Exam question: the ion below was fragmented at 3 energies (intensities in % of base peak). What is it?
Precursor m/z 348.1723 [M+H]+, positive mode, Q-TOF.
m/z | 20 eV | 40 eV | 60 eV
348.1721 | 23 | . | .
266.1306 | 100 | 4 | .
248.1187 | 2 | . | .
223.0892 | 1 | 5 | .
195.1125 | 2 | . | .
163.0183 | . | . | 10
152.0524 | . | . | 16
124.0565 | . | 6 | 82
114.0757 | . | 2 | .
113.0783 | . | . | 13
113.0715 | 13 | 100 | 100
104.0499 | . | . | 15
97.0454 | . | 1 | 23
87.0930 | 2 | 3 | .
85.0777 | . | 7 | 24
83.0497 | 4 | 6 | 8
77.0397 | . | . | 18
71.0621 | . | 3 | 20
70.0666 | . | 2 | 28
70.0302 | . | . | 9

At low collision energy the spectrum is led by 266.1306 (C13H17FN3O2+); at high energy, 113.0715 (C5H9N2O+) takes over.
Fragments: 266.1306 C13H17FN3O2+, 152.0524 C8H7FNO+, 124.0565 C7H7FN+, 113.0715 C5H9N2O+, 104.0499 C7H6N+, 97.0454 C6H6F+, 85.0777 C4H9N2+, 71.0621 C3H7N2+
Formula: C18H22FN3O3
Smiles: Cc1ccc(F)c(NC(=O)C(=O)N2CCN(C(=O)C3CCC3)CC2)c1
